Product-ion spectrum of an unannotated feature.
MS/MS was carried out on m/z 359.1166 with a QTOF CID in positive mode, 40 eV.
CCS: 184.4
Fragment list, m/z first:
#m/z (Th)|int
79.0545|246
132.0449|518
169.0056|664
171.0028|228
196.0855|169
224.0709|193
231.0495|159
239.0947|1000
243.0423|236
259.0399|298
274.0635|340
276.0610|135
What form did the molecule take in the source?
[M+H]+
Based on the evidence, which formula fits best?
C19H19ClN2O3
Proposed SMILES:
COc1ccc(Cl)cc1C(=O)Nc1cccc(CN2CCCC2=O)c1
